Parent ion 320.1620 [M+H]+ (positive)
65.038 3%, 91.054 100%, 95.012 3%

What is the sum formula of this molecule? C17H17N7. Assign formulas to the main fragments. 91.054 C7H7+. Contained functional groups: benzene ring, imidazole, pyrazole, pyrimidine. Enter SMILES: Cc1cc(C)n(-c2nc3c(N)ncnc3n2Cc2ccccc2)n1. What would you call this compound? 9-benzyl-8-(3,5-dimethyl-1H-pyrazol-1-yl)-9H-purin-6-ylamine. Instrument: Orbitrap ID-X. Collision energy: 60% (normalized).
